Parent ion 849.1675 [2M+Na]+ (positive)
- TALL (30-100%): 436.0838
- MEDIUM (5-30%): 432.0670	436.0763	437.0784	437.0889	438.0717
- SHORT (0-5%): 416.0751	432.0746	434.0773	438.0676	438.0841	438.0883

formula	C19H18F3NO4S
instrument	Bruker timsTOF Pro 2
collision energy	40 eV
ccs	260.2
